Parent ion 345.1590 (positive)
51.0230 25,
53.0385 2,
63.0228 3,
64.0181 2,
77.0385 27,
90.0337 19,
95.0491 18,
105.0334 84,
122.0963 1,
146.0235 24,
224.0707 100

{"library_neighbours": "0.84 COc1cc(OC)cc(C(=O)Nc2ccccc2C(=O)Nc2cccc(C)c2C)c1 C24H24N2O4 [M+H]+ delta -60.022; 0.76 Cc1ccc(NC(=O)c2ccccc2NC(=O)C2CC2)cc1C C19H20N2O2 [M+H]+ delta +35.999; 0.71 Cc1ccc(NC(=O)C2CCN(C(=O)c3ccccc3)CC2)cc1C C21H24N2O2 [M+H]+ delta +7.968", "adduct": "[M+H]+", "formula": "C22H20N2O2", "fragments": "224.0707 C14H10NO2+, 105.0334 C7H5O+, 77.0385 C6H5+", "smiles": "Cc1cccc(C)c1NC(=O)c1ccccc1NC(=O)c1ccccc1", "instrument": "Orbitrap ID-X, MSn scans merged into one pseudo-MS2", "collision_energy": "stepped or merged NCE 15/20/40/60"}
